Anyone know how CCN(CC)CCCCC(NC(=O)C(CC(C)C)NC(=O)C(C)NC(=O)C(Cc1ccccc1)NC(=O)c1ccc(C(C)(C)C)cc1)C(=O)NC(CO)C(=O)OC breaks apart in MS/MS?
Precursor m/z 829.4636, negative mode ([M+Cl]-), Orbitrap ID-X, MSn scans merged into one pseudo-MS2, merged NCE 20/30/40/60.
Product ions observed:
| Ion m/z | height | Annotation |
| :--- | :--- | :--- |
| 41.9983 | 257 | CNO- |
| 129.1029 | 352 | C6H13N2O- |
| 146.0609 | 182 | C9H8NO- |
| 176.1077 | 267 | C11H14NO- |
| 240.1708 | 267 | C12H22N3O2- |
| 252.1707 | 999 | C13H22N3O2- |
| 312.1705 | 176 |  |
| 323.1751 | 514 |  |
| 365.2542 | 202 |  |
| 507.2959 | 227 |  |
| 763.4742 | 600 | C42H63N6O7- |
| 793.4852 | 445 | C43H65N6O8- |
